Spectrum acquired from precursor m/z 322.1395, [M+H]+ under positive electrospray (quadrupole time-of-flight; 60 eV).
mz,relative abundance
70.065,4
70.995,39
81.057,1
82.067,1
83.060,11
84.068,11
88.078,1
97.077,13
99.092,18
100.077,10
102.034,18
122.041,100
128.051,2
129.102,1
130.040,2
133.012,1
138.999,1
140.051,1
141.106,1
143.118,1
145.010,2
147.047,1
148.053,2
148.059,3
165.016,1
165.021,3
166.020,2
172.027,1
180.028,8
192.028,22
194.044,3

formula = C16H20FN3OS
name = 2-(4-{[2-(2-fluorophenyl)-1,3-thiazol-4-yl]methyl}piperazin-1-yl)ethan-1-ol
smiles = OCCN1CCN(Cc2csc(-c3ccccc3F)n2)CC1
